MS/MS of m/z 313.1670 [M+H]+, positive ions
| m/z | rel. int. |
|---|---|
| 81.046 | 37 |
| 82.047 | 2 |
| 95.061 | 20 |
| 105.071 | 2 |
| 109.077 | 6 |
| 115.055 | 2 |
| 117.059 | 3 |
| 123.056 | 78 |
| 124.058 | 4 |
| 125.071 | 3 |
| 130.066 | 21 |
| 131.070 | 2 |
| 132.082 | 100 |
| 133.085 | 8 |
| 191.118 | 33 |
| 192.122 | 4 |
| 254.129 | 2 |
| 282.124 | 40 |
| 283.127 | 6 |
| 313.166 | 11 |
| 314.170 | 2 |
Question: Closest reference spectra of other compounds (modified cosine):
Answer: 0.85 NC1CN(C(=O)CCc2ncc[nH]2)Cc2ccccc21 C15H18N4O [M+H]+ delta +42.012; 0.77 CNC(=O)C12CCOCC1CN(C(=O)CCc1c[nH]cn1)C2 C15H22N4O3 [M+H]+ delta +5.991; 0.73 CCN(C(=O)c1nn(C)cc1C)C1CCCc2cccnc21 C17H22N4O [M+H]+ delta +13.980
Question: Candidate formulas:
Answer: C17H20N4O2 (+3.5 ppm), C12H20F4N4O (+7.7 ppm), C12H18F2N8 (-8.1 ppm), C14H21F5N2 (-8.9 ppm); 31 CHNOPSFCl formulas within 10 ppm
Question: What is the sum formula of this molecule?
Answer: C17H20N4O2
Question: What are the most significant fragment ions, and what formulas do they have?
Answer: 282.124 C16H16N3O2+; 191.118 C11H15N2O+; 132.082 C9H10N+; 130.066 C9H8N+; 123.056 C6H7N2O+; 109.077 C6H9N2+; 95.061 C5H7N2+; 81.046 C4H5N2+
Question: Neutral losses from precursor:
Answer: CH5N (methylamine) to 282.124
Question: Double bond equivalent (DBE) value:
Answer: 10
Question: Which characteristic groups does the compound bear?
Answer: amide; benzene ring; imidazole
Question: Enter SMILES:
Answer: CNC(=O)C1Cc2ccccc2CN1C(=O)CCc1c[nH]cn1
Question: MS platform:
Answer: Bruker timsTOF Pro 2
Question: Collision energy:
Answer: stepped 20/40/60 eV
Question: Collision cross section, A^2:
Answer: 171.6
